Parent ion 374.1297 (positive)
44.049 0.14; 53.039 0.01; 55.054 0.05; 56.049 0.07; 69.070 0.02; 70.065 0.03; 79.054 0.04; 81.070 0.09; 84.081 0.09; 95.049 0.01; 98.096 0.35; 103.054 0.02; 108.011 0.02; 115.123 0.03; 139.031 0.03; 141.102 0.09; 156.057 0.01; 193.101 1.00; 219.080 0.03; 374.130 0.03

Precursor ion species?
[M+H]+
Formula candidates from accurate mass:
C16H24ClN3O3S (-0.7 ppm), C12H23NO12 (+1.1 ppm), C9H21ClFN9O2S (+3.4 ppm), C15H21F2N5S2 (+4.8 ppm); 50 CHNOPSFCl formulas within 5 ppm
Q: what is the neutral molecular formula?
C16H24ClN3O3S
Major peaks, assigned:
193.101 C7H17N2O2S+, 141.102 C7H13N2O+, 98.096 C6H12N+, 84.081 C5H10N+, 81.070 C6H9+, 56.049 C3H6N+, 55.054 C4H7+, 44.049 C2H6N+
For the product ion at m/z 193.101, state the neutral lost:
C9H8ClNO
Elucidated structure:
CS(=O)(=O)NCC1CCCCN1C(=O)NCCc1ccc(Cl)cc1
Instrument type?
Orbitrap ID-X, MSn scans merged into one pseudo-MS2
Energy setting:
NCE 15/20/40/60 merged
